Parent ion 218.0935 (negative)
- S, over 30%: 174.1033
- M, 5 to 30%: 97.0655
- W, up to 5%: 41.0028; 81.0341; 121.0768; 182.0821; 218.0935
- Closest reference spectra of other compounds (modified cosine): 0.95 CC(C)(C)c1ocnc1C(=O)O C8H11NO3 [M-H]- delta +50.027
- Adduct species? [M-H]-
- How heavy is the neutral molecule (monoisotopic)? 219.1008
- Write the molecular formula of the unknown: C11H13N3O2
- Fragment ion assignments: 174.1033 C10H12N3-
- Compound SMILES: CC(CC)n1ncc2cc(C(=O)O)cnc21
- Instrument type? Orbitrap ID-X
- Energy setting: NCE 30
